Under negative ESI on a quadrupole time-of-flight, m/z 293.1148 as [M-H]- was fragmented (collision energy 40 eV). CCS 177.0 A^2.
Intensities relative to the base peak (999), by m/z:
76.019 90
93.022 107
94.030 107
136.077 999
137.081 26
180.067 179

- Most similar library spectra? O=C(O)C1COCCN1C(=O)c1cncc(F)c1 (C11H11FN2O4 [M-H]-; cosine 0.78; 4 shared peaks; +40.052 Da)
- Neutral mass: 294.1216
- Determine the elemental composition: C14H18N2O5
- The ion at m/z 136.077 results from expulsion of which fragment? C6H7NO4
- Assigned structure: CC(C)Oc1ccc(C(=O)N2CCOCC2C(=O)O)cn1
- Name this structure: 4-[6-(propan-2-yloxy)pyridine-3-carbonyl]morpholine-3-carboxylic acid
